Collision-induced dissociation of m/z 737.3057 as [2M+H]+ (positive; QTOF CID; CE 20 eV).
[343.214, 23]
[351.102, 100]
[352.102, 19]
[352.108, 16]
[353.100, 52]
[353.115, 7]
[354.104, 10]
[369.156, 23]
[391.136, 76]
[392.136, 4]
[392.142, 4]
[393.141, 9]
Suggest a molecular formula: C19H20N4O4. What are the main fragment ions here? 369.156 C19H21N4O4+.
